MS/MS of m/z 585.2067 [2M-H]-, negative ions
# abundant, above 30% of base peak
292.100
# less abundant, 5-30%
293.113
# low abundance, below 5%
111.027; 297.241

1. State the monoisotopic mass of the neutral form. 293.1063
2. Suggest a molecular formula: C15H16FNO4
3. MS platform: Bruker timsTOF Pro 2
4. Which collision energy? 20 eV
5. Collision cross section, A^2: 231.7
